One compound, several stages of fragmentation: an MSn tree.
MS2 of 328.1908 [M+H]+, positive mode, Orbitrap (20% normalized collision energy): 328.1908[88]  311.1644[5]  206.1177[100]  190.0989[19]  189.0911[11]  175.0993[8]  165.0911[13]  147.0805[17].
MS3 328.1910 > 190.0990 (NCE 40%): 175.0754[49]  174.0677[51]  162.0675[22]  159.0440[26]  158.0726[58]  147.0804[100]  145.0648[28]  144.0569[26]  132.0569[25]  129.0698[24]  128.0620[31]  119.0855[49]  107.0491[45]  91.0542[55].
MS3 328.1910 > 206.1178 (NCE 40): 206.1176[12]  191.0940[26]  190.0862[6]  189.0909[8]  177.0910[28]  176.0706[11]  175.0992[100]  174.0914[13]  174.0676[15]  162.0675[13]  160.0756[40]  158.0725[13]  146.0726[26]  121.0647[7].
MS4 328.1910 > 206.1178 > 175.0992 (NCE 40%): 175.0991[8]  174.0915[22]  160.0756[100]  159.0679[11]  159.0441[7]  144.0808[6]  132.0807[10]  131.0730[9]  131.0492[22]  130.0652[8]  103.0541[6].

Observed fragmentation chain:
C20H26NO3+ -(C8H12NO)-> C12H14O2+
C20H26NO3+ -(C8H10O)-> C12H16NO2+ -(CH3O)-> C11H13NO+
{"formula": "C20H25NO3", "smiles": "CCc1ccc(OCC2NCCc3cc(OC)c(OC)cc32)cc1"}
